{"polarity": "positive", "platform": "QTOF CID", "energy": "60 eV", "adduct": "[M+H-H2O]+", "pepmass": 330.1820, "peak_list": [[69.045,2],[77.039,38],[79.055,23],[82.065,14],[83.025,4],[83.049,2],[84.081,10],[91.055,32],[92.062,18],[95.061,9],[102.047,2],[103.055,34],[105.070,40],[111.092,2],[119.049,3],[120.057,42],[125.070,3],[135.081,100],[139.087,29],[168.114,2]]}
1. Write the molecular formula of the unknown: C18H25N3O4
2. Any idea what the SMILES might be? O=C1NCC(C(=O)NCC2(c3ccc(OCC)cc3)CCOCC2)N1
3. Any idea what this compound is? N-{[4-(4-ethoxyphenyl)oxan-4-yl]methyl}-2-oxoimidazolidine-4-carboxamide
